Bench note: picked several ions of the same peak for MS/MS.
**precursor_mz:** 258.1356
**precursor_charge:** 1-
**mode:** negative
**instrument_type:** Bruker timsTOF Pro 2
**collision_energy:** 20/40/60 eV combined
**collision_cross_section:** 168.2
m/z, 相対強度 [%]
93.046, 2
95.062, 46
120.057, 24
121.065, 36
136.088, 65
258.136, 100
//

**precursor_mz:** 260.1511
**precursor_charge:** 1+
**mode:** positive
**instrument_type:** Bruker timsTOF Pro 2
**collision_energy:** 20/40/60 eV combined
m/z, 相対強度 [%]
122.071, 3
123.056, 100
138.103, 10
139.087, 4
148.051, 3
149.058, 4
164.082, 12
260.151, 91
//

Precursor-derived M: 259.1429 from 258.1356 as [M-H]-, 259.1438 from 260.1511 as [M+H]+.
Q: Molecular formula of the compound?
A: C13H17N5O
Q: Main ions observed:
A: from the [M+H]+ precursor, 164.082 C8H10N3O+, 149.058 C7H7N3O+, 148.051 C7H6N3O+, 138.103 C7H12N3+, 123.056 C6H7N2O+
Q: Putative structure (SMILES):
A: Cc1c(C(=O)Nc2cnc(C(C)C)nc2)cnn1C
